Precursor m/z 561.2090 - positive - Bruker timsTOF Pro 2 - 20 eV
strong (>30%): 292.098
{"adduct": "[2M+Na]+", "formula": "C11H13F2N5O", "fragments": "292.098 C11H13F2N5NaO+"}
